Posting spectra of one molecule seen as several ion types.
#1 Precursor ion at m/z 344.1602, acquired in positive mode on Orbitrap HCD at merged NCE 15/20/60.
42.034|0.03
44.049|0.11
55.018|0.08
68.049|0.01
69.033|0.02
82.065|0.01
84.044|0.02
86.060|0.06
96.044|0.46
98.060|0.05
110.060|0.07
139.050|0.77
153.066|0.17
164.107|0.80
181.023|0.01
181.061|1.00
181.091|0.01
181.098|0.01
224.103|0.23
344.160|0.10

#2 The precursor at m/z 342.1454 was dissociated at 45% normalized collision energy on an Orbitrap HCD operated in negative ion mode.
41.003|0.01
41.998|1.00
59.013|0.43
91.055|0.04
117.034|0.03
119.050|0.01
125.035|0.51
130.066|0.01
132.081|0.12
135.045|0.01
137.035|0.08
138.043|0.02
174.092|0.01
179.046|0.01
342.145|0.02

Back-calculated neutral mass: 343.1529 from 344.1602 as [M+H]+, 343.1527 from 342.1454 as [M-H]-.
FORMULA: C18H21N3O4
FRAGMENTS: from the [M-H]- precursor, 137.035 C6H5N2O2-; 132.081 C9H10N-; 125.035 C5H5N2O2-; 91.055 C7H7-; 41.998 CNO-
SMILES: Cc1[nH]c(=O)[nH]c(=O)c1CCC(=O)N1CCOCC1c1ccccc1
